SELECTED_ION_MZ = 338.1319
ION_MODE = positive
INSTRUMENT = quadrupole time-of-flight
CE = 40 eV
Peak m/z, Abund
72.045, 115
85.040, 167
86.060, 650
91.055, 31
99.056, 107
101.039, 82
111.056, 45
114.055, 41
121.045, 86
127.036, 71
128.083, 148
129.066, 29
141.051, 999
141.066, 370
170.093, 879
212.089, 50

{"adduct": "[M+H]+", "formula": "C16H17F2N3O3", "smiles": "N1(C(=O)CCc2cccc(F)c2F)CCOC(c2nnc(C)o2)C1"}
